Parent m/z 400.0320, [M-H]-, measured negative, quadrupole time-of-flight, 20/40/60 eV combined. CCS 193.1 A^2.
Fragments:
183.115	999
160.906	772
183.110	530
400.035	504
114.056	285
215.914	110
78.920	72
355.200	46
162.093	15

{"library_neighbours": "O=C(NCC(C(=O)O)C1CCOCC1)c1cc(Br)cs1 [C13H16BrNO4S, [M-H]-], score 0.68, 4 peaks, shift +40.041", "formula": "C15H20BrN3O3S", "diagnostic_ions": "78.920 = bromide", "smiles": "C1CCOC1C(=O)N1CCN(C(=O)NCc2cc(Br)cs2)CC1", "name": "N-[(4-bromothiophen-2-yl)methyl]-4-(oxolane-2-carbonyl)piperazine-1-carboxamide"}
